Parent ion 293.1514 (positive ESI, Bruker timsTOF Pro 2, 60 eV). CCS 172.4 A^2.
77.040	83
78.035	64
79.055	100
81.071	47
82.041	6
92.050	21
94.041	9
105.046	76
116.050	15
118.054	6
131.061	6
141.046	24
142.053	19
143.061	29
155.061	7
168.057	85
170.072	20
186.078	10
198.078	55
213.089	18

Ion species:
[M+H]+
Formula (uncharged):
C16H16N6
Formula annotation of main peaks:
79.055 C6H7+; 78.035 C5H4N+; 77.040 C6H5+
What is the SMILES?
n1c(NCC=CC2CC2)ccc2nnc(-c3ccccn3)n12
Compound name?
N-(3-cyclopropylprop-2-en-1-yl)-3-(pyridin-2-yl)-[1,2,4]triazolo[4,3-b]pyridazin-6-amine
